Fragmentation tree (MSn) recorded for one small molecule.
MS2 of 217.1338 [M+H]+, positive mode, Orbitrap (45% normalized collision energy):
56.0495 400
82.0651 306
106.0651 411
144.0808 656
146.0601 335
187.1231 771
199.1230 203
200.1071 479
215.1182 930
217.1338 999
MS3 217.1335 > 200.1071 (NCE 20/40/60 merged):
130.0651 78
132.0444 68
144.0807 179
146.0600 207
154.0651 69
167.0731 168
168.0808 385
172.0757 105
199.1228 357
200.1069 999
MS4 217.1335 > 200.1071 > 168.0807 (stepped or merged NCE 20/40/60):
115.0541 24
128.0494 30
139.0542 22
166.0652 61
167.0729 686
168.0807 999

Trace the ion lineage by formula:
C13H17N2O+ -(H3N)-> C13H14NO+ -(CH4O)-> C12H10N+
So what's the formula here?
C13H16N2O
Give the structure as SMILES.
O=C1Nc2ccccc2CC12CCNCC2
Compound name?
1'H-Spiro[piperidine-4,3'-quinolin]-2'(4'H)-one
